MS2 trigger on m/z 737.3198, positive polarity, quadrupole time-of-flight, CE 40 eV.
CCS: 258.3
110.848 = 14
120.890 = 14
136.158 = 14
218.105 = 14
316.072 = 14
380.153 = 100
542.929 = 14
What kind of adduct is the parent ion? [2M+Na]+. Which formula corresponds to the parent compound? C17H22F3N3O2.
